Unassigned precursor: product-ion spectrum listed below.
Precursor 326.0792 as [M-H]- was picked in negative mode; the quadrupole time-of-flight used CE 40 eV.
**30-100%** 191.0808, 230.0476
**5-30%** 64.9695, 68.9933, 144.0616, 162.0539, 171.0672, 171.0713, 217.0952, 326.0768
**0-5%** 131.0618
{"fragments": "64.9695 HO2S-", "formula": "C14H15F2N3O2S", "smiles": "Cc1c(S(=O)(=O)N2CCCc3cc(F)cc(F)c32)cnn1C"}
